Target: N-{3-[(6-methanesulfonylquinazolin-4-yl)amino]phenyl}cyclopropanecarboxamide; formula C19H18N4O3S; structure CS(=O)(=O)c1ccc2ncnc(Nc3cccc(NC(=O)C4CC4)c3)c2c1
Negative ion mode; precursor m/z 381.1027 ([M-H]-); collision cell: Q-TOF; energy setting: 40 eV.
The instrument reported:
233.073  0.02
233.085  0.04
234.090  0.53
261.077  0.08 C15H9N4O-
301.109  1.00 C18H13N4O-
313.077  0.10 C15H13N4O2S-
318.111  0.03
319.120  0.02
381.102  0.72 C19H17N4O3S-
Collision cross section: 202.2
